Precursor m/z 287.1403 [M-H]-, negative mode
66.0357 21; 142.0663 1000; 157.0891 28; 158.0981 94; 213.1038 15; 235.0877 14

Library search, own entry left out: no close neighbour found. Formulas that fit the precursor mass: C8H22ClFN6O2 (-0.4 ppm), C16H20N2O3 (+0.6 ppm), C9H20N8OS (-1.7 ppm), C13H21FN2O4 (-3.3 ppm); 21 CHNOPSFCl formulas within 10 ppm. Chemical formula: C16H20N2O3. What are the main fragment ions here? 158.0981 C11H12N-, 142.0663 C10H8N-. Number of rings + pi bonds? 8. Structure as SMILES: [nH]1c(C(=O)N2CC(O)C(O)C2)cc2ccc(C(C)C)cc12. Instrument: Bruker timsTOF Pro 2. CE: 60 eV. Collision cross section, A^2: 173.4.
